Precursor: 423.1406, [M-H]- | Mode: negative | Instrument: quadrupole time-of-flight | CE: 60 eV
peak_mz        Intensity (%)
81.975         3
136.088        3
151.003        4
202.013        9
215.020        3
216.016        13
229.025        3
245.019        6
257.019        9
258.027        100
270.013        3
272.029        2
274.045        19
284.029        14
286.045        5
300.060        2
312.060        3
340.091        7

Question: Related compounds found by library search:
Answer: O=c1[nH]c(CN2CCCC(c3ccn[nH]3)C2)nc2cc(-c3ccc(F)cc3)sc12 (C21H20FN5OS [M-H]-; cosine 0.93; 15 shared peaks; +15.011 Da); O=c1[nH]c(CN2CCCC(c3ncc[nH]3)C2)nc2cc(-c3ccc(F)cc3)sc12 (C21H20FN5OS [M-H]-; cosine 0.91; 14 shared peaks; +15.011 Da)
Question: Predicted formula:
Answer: C21H21FN6OS
Question: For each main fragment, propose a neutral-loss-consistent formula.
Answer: 284.029 C14H7FN3OS-; 274.045 C13H9FN3OS-; 216.016 C11H5FN2S-
Question: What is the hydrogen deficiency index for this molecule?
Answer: 14
Question: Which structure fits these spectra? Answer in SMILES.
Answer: Cc1nc(C2CCCN(Cc3nc4cc(-c5ccc(F)cc5)sc4c(=O)[nH]3)C2)n[nH]1
